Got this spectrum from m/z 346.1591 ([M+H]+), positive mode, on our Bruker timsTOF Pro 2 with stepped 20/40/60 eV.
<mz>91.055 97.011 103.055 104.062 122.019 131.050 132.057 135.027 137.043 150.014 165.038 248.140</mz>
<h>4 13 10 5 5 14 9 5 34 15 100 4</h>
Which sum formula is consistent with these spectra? C18H23N3O2S. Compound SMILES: Cc1ccsc1C1CC1C(=O)NC(c1nc(C2CC2)no1)C(C)C.
